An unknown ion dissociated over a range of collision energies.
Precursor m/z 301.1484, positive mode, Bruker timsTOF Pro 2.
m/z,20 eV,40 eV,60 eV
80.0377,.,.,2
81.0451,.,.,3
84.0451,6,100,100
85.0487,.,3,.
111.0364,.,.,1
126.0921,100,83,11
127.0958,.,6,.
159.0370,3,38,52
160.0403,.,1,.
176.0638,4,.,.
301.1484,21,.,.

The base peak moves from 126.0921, C7H12NO+, at the lowest energy to 84.0451, C4H6NO+, at the highest.
Q: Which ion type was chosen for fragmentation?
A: [M+H]+
Q: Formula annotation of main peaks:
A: 159.0370 C6H5F2N2O+, 126.0921 C7H12NO+, 84.0451 C4H6NO+
Q: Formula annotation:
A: C13H18F2N4O2
Q: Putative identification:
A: 5-(difluoromethyl)-1-methyl-N-[5-oxo-1-(propan-2-yl)pyrrolidin-3-yl]-1H-pyrazole-3-carboxamide
Q: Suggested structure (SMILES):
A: CC(C)N1CC(NC(=O)c2cc(C(F)F)n(C)n2)CC1=O
